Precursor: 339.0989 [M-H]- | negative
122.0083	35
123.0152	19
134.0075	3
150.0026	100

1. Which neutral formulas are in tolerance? C24H14F2 (-0.5 ppm), C16H18F2N2O2S (+1.4 ppm), C11H21FN4O3S2 (+6.7 ppm), C14H22ClFO6 (-8.0 ppm), C17H17N4O2P (-8.0 ppm); 89 CHNOPSFCl formulas within 10 ppm
2. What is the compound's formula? C16H18F2N2O2S
3. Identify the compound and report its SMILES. CCC(C(=O)Nc1ccc(SC(F)F)cc1)c1c(C)noc1C
4. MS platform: Bruker timsTOF Pro 2
5. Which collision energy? 60 eV
6. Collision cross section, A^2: 181.0
